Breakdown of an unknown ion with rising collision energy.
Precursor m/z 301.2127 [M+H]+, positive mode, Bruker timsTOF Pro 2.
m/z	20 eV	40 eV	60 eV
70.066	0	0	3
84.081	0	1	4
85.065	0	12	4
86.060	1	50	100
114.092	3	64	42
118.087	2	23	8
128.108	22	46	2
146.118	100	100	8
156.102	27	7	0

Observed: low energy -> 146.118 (C7H16NO2+) base peak; high energy -> 86.060 (C4H8NO+) base peak.
{"fragments": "156.102 C8H14NO2+; 146.118 C7H16NO2+; 128.108 C7H14NO+; 118.087 C5H12NO2+; 114.092 C6H12NO+; 86.060 C4H8NO+; 85.065 C5H9O+", "formula": "C15H28N2O4", "name": "N-{1-[3-(2-methoxyethyl)morpholin-4-yl]-1-oxopropan-2-yl}-2,2-dimethylpropanamide", "smiles": "COCCC1COCCN1C(=O)C(C)NC(=O)C(C)(C)C"}
